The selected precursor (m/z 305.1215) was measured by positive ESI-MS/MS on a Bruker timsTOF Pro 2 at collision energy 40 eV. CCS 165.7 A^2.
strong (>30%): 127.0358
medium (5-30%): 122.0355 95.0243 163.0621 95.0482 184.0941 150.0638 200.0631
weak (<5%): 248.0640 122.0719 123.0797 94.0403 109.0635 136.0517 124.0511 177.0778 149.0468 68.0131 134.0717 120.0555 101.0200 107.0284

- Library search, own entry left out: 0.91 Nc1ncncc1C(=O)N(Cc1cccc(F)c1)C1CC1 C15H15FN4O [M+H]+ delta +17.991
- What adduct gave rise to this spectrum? [M+H]+
- Suggest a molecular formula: C15H14F2N4O
- What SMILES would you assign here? Nc1ncncc1C(=O)N(Cc1c(F)cccc1F)C1CC1
- Identified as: 4-amino-N-cyclopropyl-N-[(2,6-difluorophenyl)methyl]pyrimidine-5-carboxamide
